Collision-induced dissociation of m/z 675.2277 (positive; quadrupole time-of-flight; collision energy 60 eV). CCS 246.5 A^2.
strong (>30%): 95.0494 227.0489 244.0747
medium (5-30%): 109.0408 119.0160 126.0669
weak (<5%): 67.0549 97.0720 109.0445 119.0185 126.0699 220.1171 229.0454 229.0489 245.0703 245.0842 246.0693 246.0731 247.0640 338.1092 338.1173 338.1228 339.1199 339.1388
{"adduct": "[2M+H]+", "formula": "C15H19N3O4S", "smiles": "S1(=O)(=O)CCC(n2ncc(C(=O)NCCc3ccco3)c2C)C1"}
